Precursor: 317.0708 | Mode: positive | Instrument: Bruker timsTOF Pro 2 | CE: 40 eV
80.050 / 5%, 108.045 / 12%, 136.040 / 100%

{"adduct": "[M+H]+", "formula": "C14H12N4O3S", "fragments": "136.040 C7H6NO2+, 108.045 C6H6NO+, 80.050 C5H6N+", "groups": "amide, pyridine, thiophene", "name": "6-methyl-2-oxo-N-{[3-(thiophen-3-yl)-1,2,4-oxadiazol-5-yl]methyl}-1,2-dihydropyridine-3-carboxamide", "smiles": "Cc1ccc(C(=O)NCc2nc(-c3ccsc3)no2)c(=O)[nH]1"}
